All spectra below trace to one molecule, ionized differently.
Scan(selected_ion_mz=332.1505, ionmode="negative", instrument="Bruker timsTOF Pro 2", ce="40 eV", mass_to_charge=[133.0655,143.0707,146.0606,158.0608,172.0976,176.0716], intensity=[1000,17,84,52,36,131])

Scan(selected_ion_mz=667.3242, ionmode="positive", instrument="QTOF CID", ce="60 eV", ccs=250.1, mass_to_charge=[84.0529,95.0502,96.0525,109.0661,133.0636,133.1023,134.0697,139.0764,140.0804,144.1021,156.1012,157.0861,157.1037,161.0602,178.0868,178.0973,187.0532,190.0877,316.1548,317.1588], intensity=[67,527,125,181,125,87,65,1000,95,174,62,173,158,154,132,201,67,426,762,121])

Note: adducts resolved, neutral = 333.1578 from 332.1505 as [M-H]-, 333.1585 from 667.3242 as [2M+H]+.
- What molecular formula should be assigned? C18H23NO5
- Assign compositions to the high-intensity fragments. from the [2M+H]+ precursor, 316.1548 C18H22NO4+, 190.0877 C11H12NO2+, 139.0764 C8H11O2+, 109.0661 C7H9O+, 95.0502 C6H7O+
- Best-matching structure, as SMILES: O=C(NCC(C(=O)O)C1CCOCC1)C1COc2ccccc2C1
